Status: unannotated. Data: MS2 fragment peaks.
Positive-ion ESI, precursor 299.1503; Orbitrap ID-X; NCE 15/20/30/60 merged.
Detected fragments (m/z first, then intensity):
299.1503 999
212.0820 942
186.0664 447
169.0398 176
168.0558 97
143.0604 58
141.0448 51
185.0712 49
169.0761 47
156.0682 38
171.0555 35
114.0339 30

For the [M+H]+ case the neutral comes to 299.1503 - 1.0073 = 298.1430 Da.
Within 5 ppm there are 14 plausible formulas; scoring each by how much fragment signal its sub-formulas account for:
C16H18N4O2 +0.2 ppm, 100%
C8H20ClFN8O -0.8 ppm, 84%
C11H19ClN8 +3.0 ppm, 84%
We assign C16H18N4O2, which fits the MS/MS peaks best (+0.2 ppm; RDBE = 10).
Product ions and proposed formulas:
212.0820 C12H10N3O+, loss of morpholine (C4H9NO)
186.0664 C10H8N3O+, loss of C6H11NO
169.0398 C10H5N2O+, loss of C6H14N2O
168.0558 C10H6N3+, loss of C6H13NO2
This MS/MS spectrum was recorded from O=c1c2[nH]c3ccccc3c2cnn1CCN1CCOCC1, which has the formula C16H18N4O2.
